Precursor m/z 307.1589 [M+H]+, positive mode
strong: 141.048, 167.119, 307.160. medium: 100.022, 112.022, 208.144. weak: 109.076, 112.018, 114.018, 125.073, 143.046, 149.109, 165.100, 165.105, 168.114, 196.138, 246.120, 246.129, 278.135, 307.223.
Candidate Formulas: C15H22N4OS (+0.6 ppm), C12H20F2N4O3 (+4.2 ppm), C8H19FN10S (+5.7 ppm); 26 CHNOPSFCl formulas within 10 ppm
Formula: C15H22N4OS
Fragments: 208.144 C11H18N3O+; 167.119 C9H15N2O+; 141.048 C6H9N2S+; 112.022 C5H6NS+; 100.022 C4H6NS+
Groups: secondary amine; pyrazole; thiazole
Smiles: c1c(C2OCCC2CNCc2scnc2C)cnn1CC
Name: {[2-(1-ethyl-1H-pyrazol-4-yl)oxolan-3-yl]methyl}[(4-methyl-1,3-thiazol-5-yl)methyl]amine
Instrument: Bruker timsTOF Pro 2
Collision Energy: 20 eV
Ccs: 169.0
